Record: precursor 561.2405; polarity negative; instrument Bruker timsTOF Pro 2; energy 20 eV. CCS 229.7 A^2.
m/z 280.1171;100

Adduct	[2M-H]-
Neutral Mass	281.1239
Formula	C12H18F3NO3
Fragments	280.1171 C12H17F3NO3-
